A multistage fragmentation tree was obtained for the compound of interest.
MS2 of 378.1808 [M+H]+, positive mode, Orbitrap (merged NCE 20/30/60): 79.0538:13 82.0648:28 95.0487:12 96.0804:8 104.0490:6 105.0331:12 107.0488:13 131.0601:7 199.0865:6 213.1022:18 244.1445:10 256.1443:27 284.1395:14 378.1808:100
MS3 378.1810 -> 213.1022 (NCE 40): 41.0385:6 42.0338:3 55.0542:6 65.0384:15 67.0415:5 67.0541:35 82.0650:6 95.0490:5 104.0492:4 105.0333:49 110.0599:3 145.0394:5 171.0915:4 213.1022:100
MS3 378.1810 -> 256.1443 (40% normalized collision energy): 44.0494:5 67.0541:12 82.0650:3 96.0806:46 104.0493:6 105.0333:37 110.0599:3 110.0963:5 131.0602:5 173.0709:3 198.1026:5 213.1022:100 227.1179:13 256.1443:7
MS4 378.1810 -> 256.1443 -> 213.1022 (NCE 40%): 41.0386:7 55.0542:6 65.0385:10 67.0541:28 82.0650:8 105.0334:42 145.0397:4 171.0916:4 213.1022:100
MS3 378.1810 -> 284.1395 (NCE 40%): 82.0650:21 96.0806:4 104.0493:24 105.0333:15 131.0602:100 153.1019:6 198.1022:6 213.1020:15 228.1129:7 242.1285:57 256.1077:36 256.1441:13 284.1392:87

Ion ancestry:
C22H24N3O3+ -(C9H11NO2)-> C13H13N2O+
C22H24N3O3+ -(C7H6O2)-> C15H18N3O+ -(C2H5N)-> C13H13N2O+
C22H24N3O3+ -(C6H6O)-> C16H18N3O2+
{"formula": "C22H23N3O3", "smiles": "o1c(CC2CCN(C(=O)COc3ccccc3)CC2)nnc1-c1ccccc1", "name": "2-PHENOXY-1-{4-[(5-PHENYL-1,3,4-OXADIAZOL-2-YL)METHYL]PIPERIDIN-1-YL}ETHAN-1-ONE"}
